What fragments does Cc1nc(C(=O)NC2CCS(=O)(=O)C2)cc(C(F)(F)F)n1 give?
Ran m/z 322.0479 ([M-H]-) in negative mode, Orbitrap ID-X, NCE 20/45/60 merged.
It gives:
41.998	208	CNO-
63.962	269	O2S-
78.985	194	CH3O2S-
96.045	98	C5H6NO-
100.000	121
120.006	100
134.022	26
161.033	240	C6H4F3N2-
179.043	42
204.038	130
230.054	30	C9H7F3N3O-
246.049	20
258.085	50	C11H11F3N3O-
322.047	999	C11H11F3N3O3S-
